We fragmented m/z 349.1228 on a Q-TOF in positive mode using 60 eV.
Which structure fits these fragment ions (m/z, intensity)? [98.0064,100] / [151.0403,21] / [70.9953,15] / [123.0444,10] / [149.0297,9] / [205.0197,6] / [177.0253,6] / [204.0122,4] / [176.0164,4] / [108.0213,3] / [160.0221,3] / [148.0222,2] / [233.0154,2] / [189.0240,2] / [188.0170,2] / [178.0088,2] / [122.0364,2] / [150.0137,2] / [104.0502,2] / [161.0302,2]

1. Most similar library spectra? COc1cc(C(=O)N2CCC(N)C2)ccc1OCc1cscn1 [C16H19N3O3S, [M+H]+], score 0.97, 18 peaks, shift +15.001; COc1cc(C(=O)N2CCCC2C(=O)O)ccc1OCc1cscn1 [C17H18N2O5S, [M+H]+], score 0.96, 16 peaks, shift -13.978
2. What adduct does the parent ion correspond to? [M+H]+
3. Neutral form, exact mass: 348.1144
4. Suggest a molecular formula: C17H20N2O4S
5. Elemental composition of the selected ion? C17H21N2O4S+
6. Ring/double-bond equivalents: 9
7. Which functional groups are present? amide; methoxy; benzene ring; thiazole
8. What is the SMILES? COc1cc(C(=O)NCC2CCCO2)ccc1OCc1cscn1
